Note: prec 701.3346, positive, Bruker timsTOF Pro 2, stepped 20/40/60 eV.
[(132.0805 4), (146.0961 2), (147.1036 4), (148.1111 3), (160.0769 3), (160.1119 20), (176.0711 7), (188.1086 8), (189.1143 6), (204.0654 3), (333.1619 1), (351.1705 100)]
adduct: [2M+H]+
neutral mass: 350.1630
formula: C21H22N2O3
fragments: 351.1705 C21H23N2O3+, 188.1086 C12H14NO+, 160.1119 C11H14N+
smiles: CC1CCc2ccccc2N1C(=O)COc1ccc2c(c1)NC(=O)CC2
name: 7-[2-(2-methyl-1,2,3,4-tetrahydroquinolin-1-yl)-2-oxoethoxy]-1,2,3,4-tetrahydroquinolin-2-one
